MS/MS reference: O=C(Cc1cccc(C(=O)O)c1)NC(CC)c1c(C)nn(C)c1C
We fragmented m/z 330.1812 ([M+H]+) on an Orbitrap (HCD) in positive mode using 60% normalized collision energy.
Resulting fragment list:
- Tall (>30%): 151.1229
- Medium (5-30%): 123.0915 111.0915 58.0649 109.0758 56.0493 95.0727 135.0440
- Short (<5%): 124.0755 136.0995 57.0696 94.0647 133.0761 82.0648
